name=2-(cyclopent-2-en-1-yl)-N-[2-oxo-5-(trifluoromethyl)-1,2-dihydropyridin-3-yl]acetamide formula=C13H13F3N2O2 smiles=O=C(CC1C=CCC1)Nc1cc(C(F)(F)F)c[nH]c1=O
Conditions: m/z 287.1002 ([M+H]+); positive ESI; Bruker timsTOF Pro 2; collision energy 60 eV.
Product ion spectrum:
{(65.039 9) C5H5+;(67.054 34) C5H7+;(114.016 15);(141.026 100);(161.032 9) C6H4F3N2+;(179.044 12) C6H6F3N2O+}
Ion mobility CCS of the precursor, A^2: 159.8
